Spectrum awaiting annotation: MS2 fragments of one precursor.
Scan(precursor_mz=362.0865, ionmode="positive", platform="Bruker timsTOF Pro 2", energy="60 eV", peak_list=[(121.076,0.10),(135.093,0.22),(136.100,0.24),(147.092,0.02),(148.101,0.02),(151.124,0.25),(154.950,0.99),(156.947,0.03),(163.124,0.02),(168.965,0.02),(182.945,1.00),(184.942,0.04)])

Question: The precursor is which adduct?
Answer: [M+H]+
Question: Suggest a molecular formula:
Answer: C17H20BrN3O
Question: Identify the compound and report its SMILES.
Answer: CC(C)c1nc2c(n1C)CCN(C(=O)c1cccc(Br)c1)C2
